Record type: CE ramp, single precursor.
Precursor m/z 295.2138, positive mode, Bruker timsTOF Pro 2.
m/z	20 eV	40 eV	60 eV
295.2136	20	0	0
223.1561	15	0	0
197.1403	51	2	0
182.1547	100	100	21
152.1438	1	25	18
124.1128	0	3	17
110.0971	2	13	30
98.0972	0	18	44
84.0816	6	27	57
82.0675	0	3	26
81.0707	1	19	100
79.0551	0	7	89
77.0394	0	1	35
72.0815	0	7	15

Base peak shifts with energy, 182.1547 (C11H20NO+) first, then 81.0707 (C6H9+) at the top of the ramp.
Adduct: [M+H]+
Fragments: 223.1561 C11H19N4O+, 197.1403 C9H17N4O+, 182.1547 C11H20NO+, 152.1438 C10H18N+, 124.1128 C8H14N+, 110.0971 C7H12N+, 98.0972 C6H12N+, 84.0816 C5H10N+
Formula: C15H26N4O2
Smiles: CN(C)c1noc(CN2CC(C)(C)OC3(CCCC3)C2)n1
